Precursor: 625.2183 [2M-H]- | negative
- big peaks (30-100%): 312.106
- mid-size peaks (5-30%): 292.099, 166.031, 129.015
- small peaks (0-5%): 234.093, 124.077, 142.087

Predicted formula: C15H17F2NO4
Composition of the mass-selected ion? C30H33F4N2O8-
Fragment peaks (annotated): 292.099 C15H15FNO4-; 166.031 C8H5FNO2-
Can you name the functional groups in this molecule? carboxylic acid; amide; benzene ring; aryl fluoride
Output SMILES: O=C(COc1ccc(F)cc1F)NC1CCC(C(=O)O)CC1
Instrument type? Bruker timsTOF Pro 2
Energy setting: stepped 20/40/60 eV
Collision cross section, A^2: 243.3
